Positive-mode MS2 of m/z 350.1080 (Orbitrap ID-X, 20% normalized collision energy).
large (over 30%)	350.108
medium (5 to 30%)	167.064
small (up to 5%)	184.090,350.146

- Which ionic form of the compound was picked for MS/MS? [M+H]+
- Neutral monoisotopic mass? 349.1016
- Candidate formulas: C9H24ClN5O3S2 (-0.5 ppm), C19H21Cl2NO (+2.0 ppm), C17H20ClN3OS (-2.4 ppm); 41 CHNOPSFCl formulas within 5 ppm
- Composition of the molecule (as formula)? C17H20ClN3OS
- Major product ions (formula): 184.090 C8H14N3S+; 167.064 C8H11N2S+
- Can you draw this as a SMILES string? O=C(CCc1cccc(Cl)c1)NCC1CCCN1c1nccs1
